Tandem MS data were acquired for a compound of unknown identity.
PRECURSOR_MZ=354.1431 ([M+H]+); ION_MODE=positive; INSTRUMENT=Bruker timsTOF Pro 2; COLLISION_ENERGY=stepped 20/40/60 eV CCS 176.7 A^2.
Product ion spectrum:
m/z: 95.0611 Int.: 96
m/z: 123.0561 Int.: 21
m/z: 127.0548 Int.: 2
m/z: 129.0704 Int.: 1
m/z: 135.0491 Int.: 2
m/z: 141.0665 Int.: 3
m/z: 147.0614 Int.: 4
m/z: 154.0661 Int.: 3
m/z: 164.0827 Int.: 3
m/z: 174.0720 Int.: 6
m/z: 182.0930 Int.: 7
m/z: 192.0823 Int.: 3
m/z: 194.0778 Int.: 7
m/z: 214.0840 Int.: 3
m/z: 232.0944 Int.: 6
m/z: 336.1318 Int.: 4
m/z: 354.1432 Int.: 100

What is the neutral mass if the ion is [M+H]+? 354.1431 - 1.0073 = 353.1358 Da.
Taking C17H18F3N3O2 from the 67 candidates at 10 ppm (+2.0 ppm error, RDBE 9).
Candidate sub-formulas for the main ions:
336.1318 C17H17F3N3O+, loss of water (H2O)
232.0944 C11H13F3NO+, loss of C6H6N2O
214.0840 C11H11F3N+, loss of C6H8N2O2
194.0778 C11H10F2N+, loss of C6H9FN2O2
182.0930 C8H12N3O2+, loss of C9H7F3
Product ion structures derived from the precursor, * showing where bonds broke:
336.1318 *C1CC(c2ccccc2C(F)(F)F)N(C(=O)Cc2nc[nH]c2C)C1
232.0944 *N1CC(O)CC1c1ccccc1C(F)(F)F
214.0840 *C1CC(c2ccccc2C(F)(F)F)N(*)C1
182.0930 *C(O)CN(*)C(=O)Cc1nc[nH]c1C
Output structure Cc1[nH]cnc1CC(=O)N1CC(O)CC1c1ccccc1C(F)(F)F, formula C17H18F3N3O2.
